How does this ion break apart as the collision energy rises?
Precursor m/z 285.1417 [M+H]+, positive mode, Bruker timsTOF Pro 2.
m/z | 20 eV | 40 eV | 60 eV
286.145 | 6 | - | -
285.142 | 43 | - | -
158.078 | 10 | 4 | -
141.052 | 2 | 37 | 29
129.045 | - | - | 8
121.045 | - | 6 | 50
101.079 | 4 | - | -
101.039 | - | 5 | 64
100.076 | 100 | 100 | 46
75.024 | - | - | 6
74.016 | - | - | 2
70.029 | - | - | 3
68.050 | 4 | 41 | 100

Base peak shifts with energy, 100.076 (C5H10NO+) first, then 68.050 (C4H6N+) at the top of the ramp.
- Peak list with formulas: 141.052 C8H7F2+, 121.045 C8H6F+, 101.039 C8H5+, 100.076 C5H10NO+, 68.050 C4H6N+
- What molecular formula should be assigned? C14H18F2N2O2
- Give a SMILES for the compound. COC1CNC(C(=O)NCCc2c(F)cccc2F)C1
- Any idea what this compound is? (2S,4S)-N-[2-(2,6-difluorophenyl)ethyl]-4-methoxypyrrolidine-2-carboxamide
